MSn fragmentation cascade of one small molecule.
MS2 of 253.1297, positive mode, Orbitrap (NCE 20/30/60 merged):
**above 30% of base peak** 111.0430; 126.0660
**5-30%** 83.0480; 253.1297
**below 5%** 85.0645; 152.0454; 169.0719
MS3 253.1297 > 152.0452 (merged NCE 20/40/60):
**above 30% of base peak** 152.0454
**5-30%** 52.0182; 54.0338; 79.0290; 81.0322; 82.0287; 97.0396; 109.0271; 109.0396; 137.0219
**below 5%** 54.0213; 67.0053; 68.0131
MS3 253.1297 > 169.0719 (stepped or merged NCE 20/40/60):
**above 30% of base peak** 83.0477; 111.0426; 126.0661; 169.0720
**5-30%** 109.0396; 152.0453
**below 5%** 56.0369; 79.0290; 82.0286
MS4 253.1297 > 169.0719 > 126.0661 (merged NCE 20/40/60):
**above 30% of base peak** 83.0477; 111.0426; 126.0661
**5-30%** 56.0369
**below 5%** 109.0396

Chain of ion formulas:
C11H17N4O3+ -(C5H11NO)-> C6H6N3O2+
C11H17N4O3+ -(C5H8O)-> C6H9N4O2+ -(CHNO)-> C5H8N3O+
adduct: [M+H]+
formula: C11H16N4O3
smiles: COc1cncnc1NC(=O)NC1(C)CCOC1
